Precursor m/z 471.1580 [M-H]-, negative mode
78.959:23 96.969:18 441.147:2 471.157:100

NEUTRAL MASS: 472.1662
FORMULA: C22H30FO8P
FRAGMENTS: 96.969 H2O4P-; 78.959 O3P-
SMILES: CC1CC2C3CCC4=CC(=O)C=CC4(C)C3(F)C(O)CC2(C)C1(O)C(=O)COP(=O)(O)O
INSTRUMENT: Orbitrap ID-X
COLLISION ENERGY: NCE 20
